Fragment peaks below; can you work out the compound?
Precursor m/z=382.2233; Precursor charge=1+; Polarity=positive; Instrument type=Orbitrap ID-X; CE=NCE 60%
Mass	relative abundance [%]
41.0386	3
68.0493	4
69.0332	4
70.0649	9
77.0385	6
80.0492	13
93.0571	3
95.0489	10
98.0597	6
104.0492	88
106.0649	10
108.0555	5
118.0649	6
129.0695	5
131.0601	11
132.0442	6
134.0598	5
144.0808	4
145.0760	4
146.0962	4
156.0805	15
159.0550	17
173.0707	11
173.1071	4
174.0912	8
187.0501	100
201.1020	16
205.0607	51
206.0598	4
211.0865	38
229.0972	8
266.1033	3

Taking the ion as [M+H]+, the neutral mass is 382.2233 - 1.0073 = 381.2160 Da.
Q: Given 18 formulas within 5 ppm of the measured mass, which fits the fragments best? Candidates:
C16H28ClN9 +1.1 ppm, 60%
C21H27N5O2 -1.2 ppm, 89%
C18H28FN5O3 -4.2 ppm, 68%
best_formula=C21H27N5O2 ppm_error=-1.2 rdbe=11
Major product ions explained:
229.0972 C13H13N2O2+, loss of C8H15N3
211.0865 C13H11N2O+, loss of C8H17N3O
201.1020 C12H13N2O+, loss of C9H15N3O
187.0501 C10H7N2O2+, loss of C11H21N3
173.0707 C10H9N2O+, loss of C11H19N3O
159.0550 C9H7N2O+, loss of C12H21N3O
131.0601 C8H7N2+, loss of C13H21N3O2
106.0649 C7H8N+, loss of C14H20N4O2
104.0492 C7H6N+, loss of C14H22N4O2
Fragment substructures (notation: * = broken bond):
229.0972 *C(=O)c1nn(-c2ccccc2)cc1OCCC
201.1020 *c1nn(-c2ccccc2)cc1OCCC
187.0501 *Oc1cn(-c2ccccc2)nc1C(*)=O
173.0707 *COc1cn(-c2ccccc2)nc1*
Conclusion: N-(1-tert-butyl-3-methyl-1H-pyrazol-5-yl)-1-phenyl-4-propoxy-1H-pyrazole-3-carboxamide, C21H27N5O2, CCCOc1cn(-c2ccccc2)nc1C(=O)Nc1cc(C)nn1C(C)(C)C.
